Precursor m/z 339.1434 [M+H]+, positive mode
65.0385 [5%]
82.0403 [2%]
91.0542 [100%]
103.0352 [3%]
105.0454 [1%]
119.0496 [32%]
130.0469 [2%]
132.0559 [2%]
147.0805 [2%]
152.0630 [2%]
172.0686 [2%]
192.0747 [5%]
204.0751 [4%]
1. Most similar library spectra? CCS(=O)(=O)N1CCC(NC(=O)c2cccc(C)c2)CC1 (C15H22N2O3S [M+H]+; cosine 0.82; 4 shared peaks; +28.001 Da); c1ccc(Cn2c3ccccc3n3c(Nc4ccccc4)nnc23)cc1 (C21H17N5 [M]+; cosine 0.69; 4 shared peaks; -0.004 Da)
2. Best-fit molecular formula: C16H17F3N4O
3. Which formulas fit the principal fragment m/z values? 204.0751 C8H9F3N3+; 192.0747 C7H9F3N3+; 119.0496 C8H7O+; 91.0542 C7H7+
4. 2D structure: Cc1cccc(C(=O)NCc2nnc3n2CCC(C(F)(F)F)C3)c1
5. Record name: 3-methyl-N-{[7-(trifluoromethyl)-5H,6H,7H,8H-[1,2,4]triazolo[4,3-a]pyridin-3-yl]methyl}benzamide
6. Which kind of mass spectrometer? Bruker timsTOF Pro 2
7. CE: 60 eV
8. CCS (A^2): 178.8
